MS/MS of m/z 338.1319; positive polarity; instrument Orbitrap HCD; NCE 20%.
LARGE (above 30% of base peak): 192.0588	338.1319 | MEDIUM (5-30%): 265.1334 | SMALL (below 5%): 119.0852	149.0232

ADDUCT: [M+H]+
FORMULA: C19H19N3OS
FRAGMENTS: 192.0588 C9H10N3S+, 119.0852 C9H11+
GROUPS: amide; benzene ring
SMILES: c1(N(C)C(=O)C(CC)c2ccccc2)nnc(-c2ccccc2)s1
